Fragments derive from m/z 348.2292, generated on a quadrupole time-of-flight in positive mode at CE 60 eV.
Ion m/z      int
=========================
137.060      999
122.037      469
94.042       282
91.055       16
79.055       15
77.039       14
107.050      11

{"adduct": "[M+H]+", "neutral_mass": "347.2209", "precursor_ion": "C19H30N3O3+", "fragments": "137.060 C8H9O2+", "formula": "C19H29N3O3", "rdbe": "7", "groups": "phenol, methoxy, tertiary amine, urea, benzene ring, piperazine", "smiles": "COc1ccc(CN2CCN(C(=O)NC3CCCCC3)CC2)cc1O"}
